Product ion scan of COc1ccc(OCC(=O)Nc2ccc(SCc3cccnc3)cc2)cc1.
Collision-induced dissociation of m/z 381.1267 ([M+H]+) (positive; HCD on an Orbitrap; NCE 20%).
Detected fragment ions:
W 0-5% | 258.0821, 94.0650, 137.0597, 229.0794
M 5-30% | 93.0572, 217.0796, 257.0743
S 30-100% | 381.1265
